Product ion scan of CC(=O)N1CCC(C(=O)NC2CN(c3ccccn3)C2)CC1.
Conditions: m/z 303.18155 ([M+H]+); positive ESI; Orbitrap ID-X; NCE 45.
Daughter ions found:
133.07596 / 100; 107.06033 / 37; 303.18182 / 29; 112.07562 / 17; 151.08661 / 16; 84.08070 / 12; 150.10254 / 10; 95.06032 / 6; 126.09125 / 5; 121.07597 / 4; 176.08217 / 2; 153.10233 / 2
